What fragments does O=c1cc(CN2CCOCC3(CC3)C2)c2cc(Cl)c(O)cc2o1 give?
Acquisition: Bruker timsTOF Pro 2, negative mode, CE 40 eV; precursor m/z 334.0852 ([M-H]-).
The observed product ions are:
+++ >30% | 179.9982 [C9H5ClO2-], 207.9932 [C10H5ClO3-], 334.0870 [C17H17ClNO4-]
++ 5-30% | 144.0219
+ <5% | 116.0269
